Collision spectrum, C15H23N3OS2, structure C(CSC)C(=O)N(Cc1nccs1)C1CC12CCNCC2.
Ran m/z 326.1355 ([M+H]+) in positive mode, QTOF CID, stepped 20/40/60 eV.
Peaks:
75.026=0.15 C3H7S+, 96.081=0.09 C6H10N+,
98.006=0.23 C4H4NS+, 110.097=0.40 C7H12N+,
127.033=0.15 C5H7N2S+, 217.047=0.08 C8H13N2OS2+,
224.121=0.09 C11H18N3S+, 326.136=1.00 C15H24N3OS2+
Collision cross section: 171.2
